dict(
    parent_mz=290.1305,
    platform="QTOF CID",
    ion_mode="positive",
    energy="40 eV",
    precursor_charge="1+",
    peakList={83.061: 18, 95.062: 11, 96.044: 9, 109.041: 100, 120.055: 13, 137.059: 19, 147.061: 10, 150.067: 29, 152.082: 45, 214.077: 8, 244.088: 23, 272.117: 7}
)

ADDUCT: [M+H]+
FORMULA: C15H16FN3O2
GROUPS: methoxy; aniline nitrogen; benzene ring; morpholine; pyrimidine; aryl fluoride
SMILES: COc1ccnc(N2CCOC(c3ccc(F)cc3)C2)n1
